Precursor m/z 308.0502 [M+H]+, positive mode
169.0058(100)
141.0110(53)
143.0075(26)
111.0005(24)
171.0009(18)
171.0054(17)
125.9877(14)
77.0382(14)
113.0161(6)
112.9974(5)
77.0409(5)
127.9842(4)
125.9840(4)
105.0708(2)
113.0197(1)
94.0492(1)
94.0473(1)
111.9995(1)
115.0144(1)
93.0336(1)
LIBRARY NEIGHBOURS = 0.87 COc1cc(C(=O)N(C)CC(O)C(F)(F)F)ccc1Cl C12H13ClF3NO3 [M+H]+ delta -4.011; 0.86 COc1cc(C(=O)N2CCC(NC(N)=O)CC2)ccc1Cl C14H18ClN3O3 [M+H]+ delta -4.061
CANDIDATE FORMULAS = C9H13ClF3NO5 (-1.7 ppm), C12H12ClF2NO4 (+2.1 ppm), C13H8ClF2N5 (-2.3 ppm), C7H16Cl2FN5OS (-2.4 ppm), C8H14ClN7S2 (-3.7 ppm); 70 CHNOPSFCl formulas within 10 ppm
FORMULA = C12H12ClF2NO4
DIAGNOSTIC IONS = 77.0382 = phenyl
SMILES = COc1cc(C(=O)NC(CC(F)F)C(=O)O)ccc1Cl
INSTRUMENT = Bruker timsTOF Pro 2
COLLISION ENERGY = 40 eV
CCS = 164.0
